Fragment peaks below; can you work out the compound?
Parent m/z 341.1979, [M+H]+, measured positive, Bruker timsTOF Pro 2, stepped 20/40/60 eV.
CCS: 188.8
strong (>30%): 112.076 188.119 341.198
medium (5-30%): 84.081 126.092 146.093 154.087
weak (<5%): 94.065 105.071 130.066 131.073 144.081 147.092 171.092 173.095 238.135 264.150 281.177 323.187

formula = C19H24N4O2
smiles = CC(=O)N1CCC(C(=O)Nc2cc(-c3cc(C)cc(C)c3)n[nH]2)CC1
